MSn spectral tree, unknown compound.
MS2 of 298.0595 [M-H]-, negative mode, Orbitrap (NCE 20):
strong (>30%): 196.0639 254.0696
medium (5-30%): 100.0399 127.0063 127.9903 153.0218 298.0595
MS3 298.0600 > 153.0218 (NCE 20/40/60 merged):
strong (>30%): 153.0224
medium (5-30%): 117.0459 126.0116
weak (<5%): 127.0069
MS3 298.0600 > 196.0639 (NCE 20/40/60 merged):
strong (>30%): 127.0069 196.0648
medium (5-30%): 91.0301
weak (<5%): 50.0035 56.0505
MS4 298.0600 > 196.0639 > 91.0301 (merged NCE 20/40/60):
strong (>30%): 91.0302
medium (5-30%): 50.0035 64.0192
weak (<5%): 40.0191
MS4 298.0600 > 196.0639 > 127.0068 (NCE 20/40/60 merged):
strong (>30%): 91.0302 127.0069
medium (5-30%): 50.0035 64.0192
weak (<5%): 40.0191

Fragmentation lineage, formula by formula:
C12H13ClN3O4- -(C5H7NO4)-> C7H6ClN2-
C12H13ClN3O4- -(C3H2O4)-> C9H11ClN3- -(C4H8ClN)-> C5H3N2-
C12H13ClN3O4- -(C3H2O4)-> C9H11ClN3- -(C4H7N)-> C5H4ClN2-
Formula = C12H14ClN3O4
Smiles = O=C(O)c1cnc(N2CCN(C(=O)CO)CC2)c(Cl)c1
